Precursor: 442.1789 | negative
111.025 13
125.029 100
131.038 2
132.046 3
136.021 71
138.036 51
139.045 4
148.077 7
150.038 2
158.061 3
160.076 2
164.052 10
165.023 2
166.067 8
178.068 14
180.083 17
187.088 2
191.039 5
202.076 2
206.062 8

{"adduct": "[M+HCOO]-", "neutral_mass": "397.1802", "formula": "C22H24FN3O3", "fragments": "180.083 C10H11FNO-, 178.068 C10H9FNO-, 138.036 C7H5FNO-, 136.021 C7H3FNO-, 125.029 C6H4FNO-", "smiles": "CC1CN(CC(=O)NCc2cccc(C(=O)NC3CC3)c2)c2cccc(F)c2O1", "name": "N-cyclopropyl-3-{[2-(8-fluoro-2-methyl-3,4-dihydro-2H-1,4-benzoxazin-4-yl)acetamido]methyl}benzamide", "instrument": "Bruker timsTOF Pro 2", "collision_energy": "60 eV", "ccs": "203.4"}
